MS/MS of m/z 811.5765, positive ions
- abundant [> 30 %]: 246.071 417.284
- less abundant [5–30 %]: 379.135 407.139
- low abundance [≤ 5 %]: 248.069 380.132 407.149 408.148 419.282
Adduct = [2M+Na]+
Formula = C21H38N4O3
Precursor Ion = C42H76N8NaO6+
Smiles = CCOC1CCCCC1NC(=O)N1CCC(NC(=O)NC2CCCCC2)CC1
Instrument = Bruker timsTOF Pro 2
Collision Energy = stepped 20/40/60 eV
Ccs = 284.3
